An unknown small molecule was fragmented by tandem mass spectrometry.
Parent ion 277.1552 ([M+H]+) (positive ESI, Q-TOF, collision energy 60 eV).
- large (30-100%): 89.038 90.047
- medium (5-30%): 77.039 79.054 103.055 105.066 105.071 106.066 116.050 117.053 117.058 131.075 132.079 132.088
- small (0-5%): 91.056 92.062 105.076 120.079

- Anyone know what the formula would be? C15H20N2O3
- Top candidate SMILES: c1cc(CNC(=O)C(C)CC)ccc1N1CCOC1=O
